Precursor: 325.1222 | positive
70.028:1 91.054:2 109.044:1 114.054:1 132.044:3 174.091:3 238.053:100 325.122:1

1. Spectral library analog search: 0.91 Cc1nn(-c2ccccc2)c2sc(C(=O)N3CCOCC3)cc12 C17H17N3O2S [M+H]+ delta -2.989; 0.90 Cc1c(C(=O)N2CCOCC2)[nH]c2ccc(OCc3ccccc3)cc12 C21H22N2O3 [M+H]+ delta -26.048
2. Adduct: [M+H]+
3. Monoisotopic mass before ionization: 324.1144
4. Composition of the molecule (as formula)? C15H20N2O4S
5. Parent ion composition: C15H21N2O4S+
6. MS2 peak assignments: 238.053 C11H12NO3S+
7. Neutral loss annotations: C4H9NO (morpholine) to 238.053
8. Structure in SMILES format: O=C(c1ccc(N2CCCCS2(=O)=O)cc1)N1CCOCC1
9. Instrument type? Orbitrap ID-X
10. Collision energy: 45% (normalized)
